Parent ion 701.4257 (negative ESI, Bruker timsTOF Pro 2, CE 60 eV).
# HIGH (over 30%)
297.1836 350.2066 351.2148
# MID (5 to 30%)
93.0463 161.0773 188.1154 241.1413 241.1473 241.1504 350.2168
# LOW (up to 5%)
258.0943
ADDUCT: [2M-H]-
FORMULA: C19H25N7
PRECURSOR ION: C38H49N14-
SMILES: CCc1nc(CN2Cc3cnn(-c4ccncc4)c3CC(C)(C)C2)n[nH]1
